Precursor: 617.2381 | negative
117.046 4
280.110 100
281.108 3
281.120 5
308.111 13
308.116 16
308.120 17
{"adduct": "[2M-H]-", "formula": "C16H15N5O2", "groups": "amide, alcohol, benzene ring", "smiles": "n1(-c2cccc(C(=O)NCc3cccc(CO)c3)c2)cnnn1", "instrument": "Bruker timsTOF Pro 2", "collision_energy": "40 eV", "ccs": "235.5"}
